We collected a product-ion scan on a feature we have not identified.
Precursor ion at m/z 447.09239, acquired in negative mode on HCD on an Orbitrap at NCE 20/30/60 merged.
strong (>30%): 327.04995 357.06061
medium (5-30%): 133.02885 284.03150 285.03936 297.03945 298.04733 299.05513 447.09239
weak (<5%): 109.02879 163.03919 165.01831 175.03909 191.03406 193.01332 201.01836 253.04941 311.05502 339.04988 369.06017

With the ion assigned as [M-H]-, the free molecule has mass 447.09239 + 1.0073 = 448.0997.
Mass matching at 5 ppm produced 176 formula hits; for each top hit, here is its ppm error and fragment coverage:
C20H15F3N4O5 +0.5 ppm, 100%
C21H19F2N2O5P -0.7 ppm, 100%
C18H12N10O5 +1.0 ppm, 100%
C21H20O11 -2.0 ppm, 100%
Tie-break: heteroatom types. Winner C21H20O11 (-2.0 ppm, RDBE 12); runner-up C18H12N10O5 needs more element kinds.
Main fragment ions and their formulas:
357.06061 C18H13O8-, loss of C3H6O3
327.04995 C17H11O7-, loss of C4H8O4
311.05502 C17H11O6-, loss of C4H8O5
299.05513 C16H11O6-, loss of C5H8O5
298.04733 C16H10O6-, loss of C5H9O5
297.03945 C16H9O6-, loss of C5H10O5
285.03936 C15H9O6-, loss of an anhydrohexose (C6H10O5)
284.03150 C15H8O6-, loss of C6H11O5
133.02885 C8H5O2-, loss of C13H14O9
Product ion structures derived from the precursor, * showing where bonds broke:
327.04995 *C(O)C(*)c1c(O)cc(O)c2c(=O)cc(-c3ccc(O)c(O)c3)oc12
299.05513 *C(*)c1c(O)cc(O)c2c(=O)cc(-c3ccc(O)c(O)c3)oc12
298.04733 *C(*)c1c(O)cc(O)c2c(=O)cc(-c3ccc(O)c(O)c3)oc12
297.03945 *C(*)c1c(O)cc(O)c2c(=O)cc(-c3ccc(O)c(O)c3)oc12
Where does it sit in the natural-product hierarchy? Shikimates and Phenylpropanoids / Flavonoids
The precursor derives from Orientin (C21H20O11), SMILES O=c1cc(-c2ccc(O)c(O)c2)oc2c(C3OC(CO)C(O)C(O)C3O)c(O)cc(O)c12.
